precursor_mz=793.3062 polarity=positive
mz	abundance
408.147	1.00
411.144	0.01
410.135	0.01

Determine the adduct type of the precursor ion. [2M+Na]+. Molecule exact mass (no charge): 385.1572. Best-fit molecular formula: C19H23N5O2S. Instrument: Bruker timsTOF Pro 2. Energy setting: 20/40/60 eV combined. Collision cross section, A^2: 266.0.
